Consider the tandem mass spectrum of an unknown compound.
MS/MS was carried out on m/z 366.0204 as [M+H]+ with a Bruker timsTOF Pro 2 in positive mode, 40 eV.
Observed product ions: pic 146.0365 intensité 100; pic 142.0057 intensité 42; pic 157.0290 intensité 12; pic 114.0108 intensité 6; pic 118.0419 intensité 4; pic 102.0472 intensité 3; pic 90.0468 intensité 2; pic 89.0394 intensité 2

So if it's [M+H]+, the molecule itself is 366.0204 - 1.0073 = 365.0131 Da.
Of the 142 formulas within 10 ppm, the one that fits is C16H12ClNO5S (+1.8 ppm, RDBE 11).
Top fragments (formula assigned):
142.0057 C6H5ClNO+, loss of C10H8O4S
114.0108 C5H5ClN+, loss of C11H8O5S
Suggested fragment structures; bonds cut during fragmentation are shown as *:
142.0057 *Nc1cc(Cl)ccc1O*
The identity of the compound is c1(S(=O)(=O)Nc2cc(Cl)ccc2OC)ccc2oc(=O)ccc2c1, formula C16H12ClNO5S.
